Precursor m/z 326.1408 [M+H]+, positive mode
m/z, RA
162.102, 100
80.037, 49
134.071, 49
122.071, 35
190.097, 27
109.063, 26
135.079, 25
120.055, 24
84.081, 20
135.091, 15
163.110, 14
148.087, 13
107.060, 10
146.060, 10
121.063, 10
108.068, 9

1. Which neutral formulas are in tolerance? C17H16FN5O (-1.1 ppm), C11H24ClN5O2S (-1.2 ppm), C20H15N5 (+2.4 ppm), C13H25Cl2N3O2 (+3.5 ppm), C12H19N7O2S (+4.4 ppm); 20 CHNOPSFCl formulas within 5 ppm
2. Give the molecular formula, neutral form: C17H16FN5O
3. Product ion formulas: 162.102 C9H12N3+, 135.079 C7H9N3+, 134.071 C7H8N3+, 122.071 C6H8N3+, 120.055 C6H6N3+, 109.063 C5H7N3+, 84.081 C5H10N+, 80.037 C4H4N2+
4. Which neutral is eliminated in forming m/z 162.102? C8H5FN2O
5. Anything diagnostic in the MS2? 84.081 = tetrahydropyridinium (piperidine type)
6. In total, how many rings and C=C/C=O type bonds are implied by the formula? 12
7. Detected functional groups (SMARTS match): benzene ring; piperidine; pyrimidine; aryl fluoride
8. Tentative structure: Fc1ccccc1-c1noc(-c2cncnc2N2CCCCC2)n1
9. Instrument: Orbitrap ID-X
10. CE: 60% (normalized)
